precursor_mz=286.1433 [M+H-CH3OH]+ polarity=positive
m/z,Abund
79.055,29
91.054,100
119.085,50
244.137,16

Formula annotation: C18H23NO4. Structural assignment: C1CC(CC(=O)OC)N(C(=O)C2(c3ccccc3)CC(O)C2)C1. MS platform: Bruker timsTOF Pro 2. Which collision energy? stepped 20/40/60 eV. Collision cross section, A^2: 161.0.
